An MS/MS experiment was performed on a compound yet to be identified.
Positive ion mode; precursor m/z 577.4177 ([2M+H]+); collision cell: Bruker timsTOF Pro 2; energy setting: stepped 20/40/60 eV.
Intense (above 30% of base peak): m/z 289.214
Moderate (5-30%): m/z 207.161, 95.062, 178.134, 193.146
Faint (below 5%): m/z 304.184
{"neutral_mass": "288.2062", "precursor_ion": "C30H49N12+", "fragments": "289.214 C15H25N6+; 207.161 C11H19N4+; 193.146 C10H17N4+; 178.134 C10H16N3+; 95.062 C5H7N2+", "formula": "C15H24N6", "rdbe": "7", "groups": "tertiary amine; piperidine; imidazole", "smiles": "CC(C)c1nc(C2CCCCN2Cc2cncn2C)n[nH]1", "name": "1-[(1-methyl-1H-imidazol-5-yl)methyl]-2-[5-(propan-2-yl)-1H-1,2,4-triazol-3-yl]piperidine"}
